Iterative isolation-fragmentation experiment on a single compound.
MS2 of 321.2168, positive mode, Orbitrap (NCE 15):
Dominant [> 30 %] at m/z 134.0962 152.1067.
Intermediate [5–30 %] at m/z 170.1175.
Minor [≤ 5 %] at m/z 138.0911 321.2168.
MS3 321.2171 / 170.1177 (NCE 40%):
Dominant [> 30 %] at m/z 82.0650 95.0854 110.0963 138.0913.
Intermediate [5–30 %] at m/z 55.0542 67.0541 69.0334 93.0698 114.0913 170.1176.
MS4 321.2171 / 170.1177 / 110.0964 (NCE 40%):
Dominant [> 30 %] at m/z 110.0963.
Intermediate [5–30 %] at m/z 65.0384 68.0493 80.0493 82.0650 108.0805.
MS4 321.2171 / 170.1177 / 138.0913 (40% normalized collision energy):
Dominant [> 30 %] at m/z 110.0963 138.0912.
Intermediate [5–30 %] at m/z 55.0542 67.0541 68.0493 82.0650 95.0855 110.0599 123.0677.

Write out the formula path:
C18H29N2O3+, minus C9H13NO gives C9H16NO2+, minus C2H4O2 gives C7H12N+
C18H29N2O3+, minus C9H13NO gives C9H16NO2+, minus CH4O gives C8H12NO+
1. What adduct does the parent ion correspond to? [M+H]+
2. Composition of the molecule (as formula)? C18H28N2O3
3. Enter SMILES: COC(C1CCCN1)C(C)C(=O)NC(C)C(O)c1ccccc1
4. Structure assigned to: Dap-NE
